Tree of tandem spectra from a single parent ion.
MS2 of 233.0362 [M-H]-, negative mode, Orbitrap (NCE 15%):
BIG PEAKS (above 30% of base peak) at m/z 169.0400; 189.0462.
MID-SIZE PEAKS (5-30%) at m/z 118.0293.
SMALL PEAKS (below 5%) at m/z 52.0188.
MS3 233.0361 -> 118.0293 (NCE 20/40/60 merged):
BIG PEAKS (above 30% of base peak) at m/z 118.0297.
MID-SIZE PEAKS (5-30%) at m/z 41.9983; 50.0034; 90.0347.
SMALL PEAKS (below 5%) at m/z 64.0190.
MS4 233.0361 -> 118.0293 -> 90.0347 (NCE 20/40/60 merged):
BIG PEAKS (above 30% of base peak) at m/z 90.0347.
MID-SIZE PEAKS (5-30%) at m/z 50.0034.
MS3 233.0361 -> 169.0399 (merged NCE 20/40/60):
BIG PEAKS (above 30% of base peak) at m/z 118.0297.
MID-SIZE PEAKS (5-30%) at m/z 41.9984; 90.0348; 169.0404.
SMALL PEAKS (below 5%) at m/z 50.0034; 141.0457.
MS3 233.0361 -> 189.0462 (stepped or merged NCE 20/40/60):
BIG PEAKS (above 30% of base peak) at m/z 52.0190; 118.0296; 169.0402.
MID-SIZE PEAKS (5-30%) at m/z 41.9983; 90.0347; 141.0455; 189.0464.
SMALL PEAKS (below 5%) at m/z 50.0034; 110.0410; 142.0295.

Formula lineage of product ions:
C11H6FN2O3- -(CHFO2)-> C10H5N2O-
C11H6FN2O3- -(CO2)-> C10H6FN2O-
Formula: C11H7FN2O3
Name: 1-(2-FLUOROPHENYL)-6-OXO-1,6-DIHYDROPYRIDAZINE-3-CARBOXYLIC ACID
Smiles: O=C(O)c1ccc(=O)n(-c2ccccc2F)n1
